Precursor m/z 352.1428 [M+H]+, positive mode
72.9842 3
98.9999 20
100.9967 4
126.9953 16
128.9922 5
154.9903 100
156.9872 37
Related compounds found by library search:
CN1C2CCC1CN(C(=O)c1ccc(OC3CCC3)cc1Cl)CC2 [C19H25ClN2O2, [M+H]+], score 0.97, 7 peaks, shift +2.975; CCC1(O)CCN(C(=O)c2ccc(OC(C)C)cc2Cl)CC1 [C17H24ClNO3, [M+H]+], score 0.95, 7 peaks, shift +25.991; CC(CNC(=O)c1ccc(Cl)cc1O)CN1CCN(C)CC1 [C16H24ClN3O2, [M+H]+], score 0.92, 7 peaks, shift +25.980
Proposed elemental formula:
C17H22ClN3O3
SMILES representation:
NC(=O)N1CCCN(C(=O)c2ccc(OC3CCC3)cc2Cl)CC1
MS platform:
Bruker timsTOF Pro 2
Energy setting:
60 eV
CCS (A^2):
182.9
